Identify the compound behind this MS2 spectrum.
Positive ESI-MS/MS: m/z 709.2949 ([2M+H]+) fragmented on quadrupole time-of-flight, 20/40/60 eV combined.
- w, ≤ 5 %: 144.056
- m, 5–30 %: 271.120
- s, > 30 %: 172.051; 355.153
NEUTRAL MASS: 354.1440
PRECURSOR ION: C34H37N12O6+
FRAGMENTS: 271.120 C14H15N4O2+, 172.051 C9H6N3O+, 144.056 C8H6N3+
FORMULA: C17H18N6O3
RDBE: 12
GROUPS: amide, benzene ring, morpholine
SMILES: Cc1noc(C2C(C)OCCN2C(=O)c2cccc(-c3ncn[nH]3)c2)n1
